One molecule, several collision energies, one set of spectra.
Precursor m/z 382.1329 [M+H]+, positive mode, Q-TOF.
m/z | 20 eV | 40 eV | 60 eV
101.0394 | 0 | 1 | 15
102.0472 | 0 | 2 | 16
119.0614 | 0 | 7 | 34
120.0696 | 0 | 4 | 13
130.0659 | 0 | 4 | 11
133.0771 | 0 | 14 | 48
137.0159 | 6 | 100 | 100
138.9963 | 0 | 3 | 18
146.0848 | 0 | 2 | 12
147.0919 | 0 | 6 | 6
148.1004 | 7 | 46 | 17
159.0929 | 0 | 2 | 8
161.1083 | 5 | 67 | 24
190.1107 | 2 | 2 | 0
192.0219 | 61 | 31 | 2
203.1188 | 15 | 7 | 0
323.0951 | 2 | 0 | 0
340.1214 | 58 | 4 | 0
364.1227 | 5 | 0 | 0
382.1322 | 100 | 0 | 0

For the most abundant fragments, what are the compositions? 340.1214 C19H19ClN3O+; 192.0219 C10H7ClNO+; 148.1004 C9H12N2+; 130.0659 C9H8N+; 102.0472 C8H6+; 101.0394 C8H5+
From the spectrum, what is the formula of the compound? C21H20ClN3O2
Translate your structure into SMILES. CC(=O)N1CCCN(Cc2ncc(-c3ccccc3Cl)o2)c2ccccc21
Compound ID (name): 1-(5-{[5-(2-chlorophenyl)-1,3-oxazol-2-yl]methyl}-2,3,4,5-tetrahydro-1H-1,5-benzodiazepin-1-yl)ethan-1-one
